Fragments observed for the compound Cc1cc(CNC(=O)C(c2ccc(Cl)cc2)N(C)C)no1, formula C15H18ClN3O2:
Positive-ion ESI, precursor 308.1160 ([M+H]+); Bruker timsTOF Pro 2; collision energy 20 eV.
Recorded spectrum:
165.010=3 [C9H6ClO+] | 166.007=3 [C8H5ClNO+] | 168.058=100 [C9H11ClN+] | 220.053=3 | 221.048=10 [C11H10ClN2O+] | 235.064=4 [C12H12ClN2O+] | 263.059=25 [C13H12ClN2O2+] | 308.117=19 [C15H19ClN3O2+]
Ion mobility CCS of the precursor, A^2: 174.2
